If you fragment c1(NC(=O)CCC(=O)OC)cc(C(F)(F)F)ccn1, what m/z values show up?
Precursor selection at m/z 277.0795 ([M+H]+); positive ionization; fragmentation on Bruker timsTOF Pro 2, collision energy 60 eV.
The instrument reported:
strong (>30%): 146.022 163.049 126.016
medium (5-30%): 175.049 164.041
weak (<5%): 75.005 87.046
CCS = 154.7
